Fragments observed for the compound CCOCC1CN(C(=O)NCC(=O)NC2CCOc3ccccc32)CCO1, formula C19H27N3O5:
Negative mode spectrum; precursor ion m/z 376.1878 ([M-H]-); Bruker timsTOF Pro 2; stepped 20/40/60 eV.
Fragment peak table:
93.035; 3 "C6H5O-" | 99.020; 12 "C3H3N2O2-" | 118.030; 7 "C7H4NO-" | 120.046; 20 "C7H6NO-" | 203.046; 7 "C10H7N2O3-" | 231.078; 100 "C12H11N2O3-" | 376.188; 24 "C19H26N3O5-"
